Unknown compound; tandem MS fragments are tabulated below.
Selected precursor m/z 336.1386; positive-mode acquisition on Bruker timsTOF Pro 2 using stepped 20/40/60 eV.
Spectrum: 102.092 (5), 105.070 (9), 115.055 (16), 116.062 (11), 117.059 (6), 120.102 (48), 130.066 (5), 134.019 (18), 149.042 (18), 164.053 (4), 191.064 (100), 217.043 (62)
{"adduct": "[M+H]+", "formula": "C16H21N3O3S", "smiles": "COCCC(CO)NC(=O)Nc1ncc(-c2ccccc2C)s1"}
